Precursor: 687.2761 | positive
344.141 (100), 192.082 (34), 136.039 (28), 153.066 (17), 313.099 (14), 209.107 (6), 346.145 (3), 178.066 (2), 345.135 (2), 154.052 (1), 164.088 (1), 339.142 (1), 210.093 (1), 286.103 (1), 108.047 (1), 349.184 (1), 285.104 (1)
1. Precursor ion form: [2M+H]+
2. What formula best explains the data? C18H18FN3O3
3. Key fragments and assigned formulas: 313.099 C17H14FN2O3+, 209.107 C14H13N2+, 192.082 C11H11FNO+, 136.039 C7H6NO2+
4. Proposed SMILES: Cc1ccc(C(=O)NC2CC(=O)N(C)C2c2ccc(F)cc2)c(=O)[nH]1
5. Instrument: Bruker timsTOF Pro 2
6. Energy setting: stepped 20/40/60 eV
7. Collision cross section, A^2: 263.5
